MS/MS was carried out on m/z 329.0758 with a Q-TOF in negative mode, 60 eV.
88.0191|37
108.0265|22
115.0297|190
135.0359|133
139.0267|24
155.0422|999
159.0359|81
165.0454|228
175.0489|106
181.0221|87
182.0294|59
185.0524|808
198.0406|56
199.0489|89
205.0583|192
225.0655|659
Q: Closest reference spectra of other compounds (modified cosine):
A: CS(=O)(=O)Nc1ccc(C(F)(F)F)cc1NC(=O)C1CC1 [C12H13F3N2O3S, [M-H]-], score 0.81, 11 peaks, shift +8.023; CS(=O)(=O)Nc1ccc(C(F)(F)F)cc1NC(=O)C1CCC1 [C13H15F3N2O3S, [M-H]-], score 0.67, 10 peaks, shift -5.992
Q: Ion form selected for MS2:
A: [M-H]-
Q: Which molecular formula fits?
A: C14H13F3N2O4
Q: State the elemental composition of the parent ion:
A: C14H12F3N2O4-
Q: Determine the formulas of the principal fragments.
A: 225.0655 C11H8F3N2-; 205.0583 C11H7F2N2-; 199.0489 C9H6F3N2-; 181.0221 C8H3F2N2O-; 175.0489 C7H6F3N2-; 155.0422 C7H5F2N2-
Q: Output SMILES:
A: O=C(O)C1CC1C(=O)Nc1cc(C(F)(F)F)ccc1NC(C)=O
